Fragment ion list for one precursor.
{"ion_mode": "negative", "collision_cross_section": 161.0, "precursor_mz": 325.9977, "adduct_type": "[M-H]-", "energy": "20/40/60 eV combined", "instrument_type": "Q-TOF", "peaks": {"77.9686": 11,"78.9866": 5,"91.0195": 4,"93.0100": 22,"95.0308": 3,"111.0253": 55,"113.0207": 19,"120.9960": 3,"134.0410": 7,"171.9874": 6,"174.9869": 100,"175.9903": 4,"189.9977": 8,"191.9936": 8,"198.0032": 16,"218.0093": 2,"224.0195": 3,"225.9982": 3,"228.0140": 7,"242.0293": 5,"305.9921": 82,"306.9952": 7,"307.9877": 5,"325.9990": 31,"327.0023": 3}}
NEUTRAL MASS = 327.0047
PRECURSOR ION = C10H10F2NO5S2-
FRAGMENTS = 305.9921 C10H9FNO5S2-, 228.0140 C9H7FNO3S-, 198.0032 C8H5FNO2S-, 191.9936 C6H4F2NO2S-, 113.0207 C6H3F2-
NEUTRAL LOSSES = FH (hydrogen fluoride) to 305.9921
FORMULA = C10H11F2NO5S2
RDBE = 5
GROUPS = alcohol, sulfonamide, benzene ring, aryl fluoride
NAME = rac-2,6-difluoro-N-[(3R,4R)-4-hydroxy-1,1-dioxo-1lambda6-thiolan-3-yl]benzene-1-sulfonamide
SMILES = O=S1(=O)CC(O)C(NS(=O)(=O)c2c(F)cccc2F)C1
